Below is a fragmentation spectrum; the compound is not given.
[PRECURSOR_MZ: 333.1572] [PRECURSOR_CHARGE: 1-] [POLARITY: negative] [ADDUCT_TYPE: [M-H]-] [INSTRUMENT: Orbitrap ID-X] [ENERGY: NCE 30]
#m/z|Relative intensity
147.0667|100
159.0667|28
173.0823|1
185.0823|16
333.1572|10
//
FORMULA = C17H18N8
SMILES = Cc1cc(N2CCN(c3ncnc4cc[nH]c34)CC2)n2nccc2n1
